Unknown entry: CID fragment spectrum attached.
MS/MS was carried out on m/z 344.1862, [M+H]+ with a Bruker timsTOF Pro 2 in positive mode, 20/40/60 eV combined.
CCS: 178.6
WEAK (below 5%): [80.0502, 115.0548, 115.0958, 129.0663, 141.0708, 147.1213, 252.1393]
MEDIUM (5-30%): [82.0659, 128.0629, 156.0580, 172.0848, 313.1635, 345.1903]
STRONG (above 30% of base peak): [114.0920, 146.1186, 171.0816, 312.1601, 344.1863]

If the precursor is [M+H]+, then M = 344.1862 - 1.0073 = 343.1789 Da.
The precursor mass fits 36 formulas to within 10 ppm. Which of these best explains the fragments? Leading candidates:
C20H25NO4 +1.6 ppm, 73%
C11H30N5O3PS -5.2 ppm, 63%
C16H21N7O2 +9.5 ppm, 73%
On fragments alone C20H25NO4 and C16H21N7O2 are a draw. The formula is C20H25NO4 (+1.6 ppm, RDBE 9).
The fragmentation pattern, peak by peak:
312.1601 C19H22NO3+, loss of methanol (CH4O)
171.0816 C12H11O+, loss of C8H15NO3
146.1186 C7H16NO2+, loss of C13H10O2
128.0629 C10H8+, loss of C10H18NO4
114.0920 C6H12NO+, loss of C14H14O3
Annotated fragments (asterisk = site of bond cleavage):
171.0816 *Cc1cccc2ccc(OC)cc12
146.1186 *N1CC(OC)CC1COC
128.0629 *c1ccc2cccc(*)c2c1
ID: COCC1CC(OC)CN1C(=O)Cc1cccc2ccc(OC)cc12  FORMULA: C20H25NO4
